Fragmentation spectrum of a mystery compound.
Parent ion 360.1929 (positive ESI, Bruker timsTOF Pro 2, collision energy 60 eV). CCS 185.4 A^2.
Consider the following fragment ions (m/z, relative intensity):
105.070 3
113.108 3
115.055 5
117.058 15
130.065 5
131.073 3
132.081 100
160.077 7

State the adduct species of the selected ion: [M+H]+
What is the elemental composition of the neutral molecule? C19H25N3O4
SMILES: CC(CC(=O)O)N1CCN(C(=O)CN2C(=O)CCc3ccccc32)CC1
